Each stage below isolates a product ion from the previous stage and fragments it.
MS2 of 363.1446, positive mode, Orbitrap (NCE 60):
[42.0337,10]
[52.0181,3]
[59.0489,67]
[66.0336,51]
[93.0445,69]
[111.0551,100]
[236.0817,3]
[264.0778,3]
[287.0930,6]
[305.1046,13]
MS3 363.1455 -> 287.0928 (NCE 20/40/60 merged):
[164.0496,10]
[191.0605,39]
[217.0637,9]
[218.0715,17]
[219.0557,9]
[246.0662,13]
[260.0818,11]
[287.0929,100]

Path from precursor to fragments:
C20H19N4O3+ -(C3H8O2)-> C17H11N4O+
{"adduct": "[M]+", "formula": "C20H19N4O3+", "class": "Naphthalenes", "smiles": "COCCn1c2c([n+](Cc3cnccn3)c1C)C(=O)c1ccccc1C2=O", "name": "Sepantronium"}
